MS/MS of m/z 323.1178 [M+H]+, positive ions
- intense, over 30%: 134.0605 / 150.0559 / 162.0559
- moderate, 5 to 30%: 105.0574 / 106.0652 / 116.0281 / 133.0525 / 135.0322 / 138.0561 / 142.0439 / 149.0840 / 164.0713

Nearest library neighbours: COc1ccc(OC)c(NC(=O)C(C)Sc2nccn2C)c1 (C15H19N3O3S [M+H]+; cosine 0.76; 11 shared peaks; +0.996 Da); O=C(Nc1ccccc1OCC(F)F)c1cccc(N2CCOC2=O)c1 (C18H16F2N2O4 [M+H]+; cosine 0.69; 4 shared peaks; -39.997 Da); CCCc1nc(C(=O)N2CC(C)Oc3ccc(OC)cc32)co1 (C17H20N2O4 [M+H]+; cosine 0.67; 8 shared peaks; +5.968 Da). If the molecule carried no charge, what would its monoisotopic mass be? 322.1100. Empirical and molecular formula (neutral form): C14H18N4O3S. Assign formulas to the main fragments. 162.0559 C9H8NO2+; 150.0559 C8H8NO2+; 142.0439 C5H8N3S+; 138.0561 C7H8NO2+; 134.0605 C8H8NO+. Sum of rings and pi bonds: 8. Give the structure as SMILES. COc1ccc(OC)c(NC(=O)C(C)Sc2nncn2C)c1. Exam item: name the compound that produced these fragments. N-(2,5-dimethoxyphenyl)-2-[(4-methyl-4H-1,2,4-triazol-3-yl)sulfanyl]propanamide. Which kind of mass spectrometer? Bruker timsTOF Pro 2. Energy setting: 60 eV. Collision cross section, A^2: 178.1.
